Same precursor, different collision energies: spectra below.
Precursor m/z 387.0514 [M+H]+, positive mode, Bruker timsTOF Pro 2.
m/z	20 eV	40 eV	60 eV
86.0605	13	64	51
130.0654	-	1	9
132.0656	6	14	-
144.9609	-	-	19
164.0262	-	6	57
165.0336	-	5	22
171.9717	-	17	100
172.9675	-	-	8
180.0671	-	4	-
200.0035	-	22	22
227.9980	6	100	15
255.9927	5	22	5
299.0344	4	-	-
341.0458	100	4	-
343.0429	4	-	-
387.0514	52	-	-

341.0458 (C15H15Cl2N2O3+) dominates at low energy and 171.9717 (C7H4Cl2N+) at high energy.
{"formula": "C16H16Cl2N2O5", "smiles": "O=C(O)C1CN(C(=O)C2CCN(c3cc(Cl)ccc3Cl)C2=O)CCO1", "name": "4-[1-(2,5-dichlorophenyl)-2-oxopyrrolidine-3-carbonyl]morpholine-2-carboxylic acid"}
